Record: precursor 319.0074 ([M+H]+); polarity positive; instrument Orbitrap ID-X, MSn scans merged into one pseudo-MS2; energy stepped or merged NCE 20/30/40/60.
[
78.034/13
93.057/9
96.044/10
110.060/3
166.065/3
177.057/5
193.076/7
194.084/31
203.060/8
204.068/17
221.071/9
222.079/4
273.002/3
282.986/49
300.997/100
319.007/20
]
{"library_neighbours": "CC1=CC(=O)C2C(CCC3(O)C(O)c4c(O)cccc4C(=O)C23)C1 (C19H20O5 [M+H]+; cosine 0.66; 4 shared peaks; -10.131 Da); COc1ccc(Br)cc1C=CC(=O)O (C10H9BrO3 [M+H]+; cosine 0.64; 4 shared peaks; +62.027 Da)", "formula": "C14H11BrN2O2", "fragments": "300.997 C14H10BrN2O+; 282.986 C14H8BrN2+; 194.084 C13H10N2+", "class": "Indoles and derivatives / Indolines", "smiles": "O=C1Nc2ccc(Br)cc2C1(O)Cc1ccccn1"}
